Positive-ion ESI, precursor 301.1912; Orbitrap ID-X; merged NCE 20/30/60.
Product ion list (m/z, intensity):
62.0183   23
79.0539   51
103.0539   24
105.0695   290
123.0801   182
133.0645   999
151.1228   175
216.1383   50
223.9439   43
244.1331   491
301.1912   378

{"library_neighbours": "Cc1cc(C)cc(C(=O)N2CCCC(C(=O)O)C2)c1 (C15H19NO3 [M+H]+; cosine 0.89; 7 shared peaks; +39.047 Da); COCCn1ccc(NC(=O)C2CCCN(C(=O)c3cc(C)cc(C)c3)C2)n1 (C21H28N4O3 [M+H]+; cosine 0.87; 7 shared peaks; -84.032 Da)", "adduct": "[M+H]+", "formula": "C18H24N2O2", "smiles": "Cc1cc(C)cc(C(=O)N2CCCC(C(=O)NC3CC3)C2)c1"}
